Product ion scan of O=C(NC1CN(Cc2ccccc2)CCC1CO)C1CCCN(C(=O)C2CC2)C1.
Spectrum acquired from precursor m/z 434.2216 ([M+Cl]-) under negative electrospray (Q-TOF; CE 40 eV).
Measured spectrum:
mz:
301.1922, 313.1915, 398.2457, 110.0610, 200.1110, 195.1136
abundance:
100, 59, 53, 10, 10, 8
label:
C18H25N2O2-, C19H25N2O2-, C23H32N3O3-, C6H8NO-, -, C10H15N2O2-
Ion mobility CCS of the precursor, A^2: 213.7
